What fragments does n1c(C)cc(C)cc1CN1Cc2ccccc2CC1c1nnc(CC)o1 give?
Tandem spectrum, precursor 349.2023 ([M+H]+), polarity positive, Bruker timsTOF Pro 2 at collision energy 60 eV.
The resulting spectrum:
> 30 %: m/z 130.0659 [C9H8N+]; 121.0893 [C8H11N+]; 120.0817 [C8H10N+]
5–30 %: m/z 122.0966 [C8H12N+]; 115.0551 [C9H7+]; 103.0551 [C8H7+]; 93.0708 [C7H9+]; 91.0551 [C7H7+]; 77.0396 [C6H5+]
≤ 5 %: m/z 251.1551 [C17H19N2+]; 249.1391 [C17H17N2+]; 234.1284 [C17H16N+]; 144.0816 [C10H10N+]; 108.0815 [C7H10N+]; 106.0659 [C7H8N+]; 79.0548 [C6H7+]
Ion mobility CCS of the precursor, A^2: 185.4
